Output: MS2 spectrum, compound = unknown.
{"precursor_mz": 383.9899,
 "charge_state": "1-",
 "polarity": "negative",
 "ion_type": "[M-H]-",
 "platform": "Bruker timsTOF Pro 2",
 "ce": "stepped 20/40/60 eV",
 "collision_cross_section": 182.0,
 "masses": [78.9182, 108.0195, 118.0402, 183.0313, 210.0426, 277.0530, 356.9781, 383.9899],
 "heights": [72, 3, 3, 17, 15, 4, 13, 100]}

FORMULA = C16H9BrFN5O
NAME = 2-bromo-N-[1-(3-cyanopyridin-2-yl)-1H-pyrazol-4-yl]-4-fluorobenzamide
SMILES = N#Cc1cccnc1-n1cc(NC(=O)c2ccc(F)cc2Br)cn1
